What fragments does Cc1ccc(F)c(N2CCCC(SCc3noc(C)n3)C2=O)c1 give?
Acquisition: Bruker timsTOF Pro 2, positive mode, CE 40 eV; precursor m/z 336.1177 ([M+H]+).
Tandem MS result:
**+, 0-5%** 87.027, 161.064
**++, 5-30%** 85.011, 99.056, 125.064, 126.072, 136.057, 164.088, 190.069, 192.083, 238.070
**+++, 30-100%** 138.072, 176.088, 178.103, 206.098, 210.075
